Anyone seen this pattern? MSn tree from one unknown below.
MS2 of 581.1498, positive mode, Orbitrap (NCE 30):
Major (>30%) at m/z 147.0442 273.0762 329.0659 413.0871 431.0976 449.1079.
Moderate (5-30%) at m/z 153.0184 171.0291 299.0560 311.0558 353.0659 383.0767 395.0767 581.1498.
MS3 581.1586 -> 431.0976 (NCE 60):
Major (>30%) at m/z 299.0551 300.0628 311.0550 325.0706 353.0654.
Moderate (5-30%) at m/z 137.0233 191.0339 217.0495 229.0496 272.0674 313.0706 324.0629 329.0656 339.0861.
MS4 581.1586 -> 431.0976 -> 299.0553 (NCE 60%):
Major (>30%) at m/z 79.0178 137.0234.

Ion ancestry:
C26H29O15+ -(C5H10O5)-> C21H19O10+ -(C5H8O4)-> C16H11O6+
1. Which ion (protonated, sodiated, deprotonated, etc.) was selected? [M+H]+
2. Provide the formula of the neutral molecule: C26H28O15
3. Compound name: 2''-O-beta-D-Xylopyranosylorientin
4. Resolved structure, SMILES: OC1COC(OC2C(c3c(O)cc(O)c4c(=O)cc(-c5ccc(O)c(O)c5)oc34)OC(CO)C(O)C2O)C(O)C1O
5. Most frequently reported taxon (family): Ranunculaceae
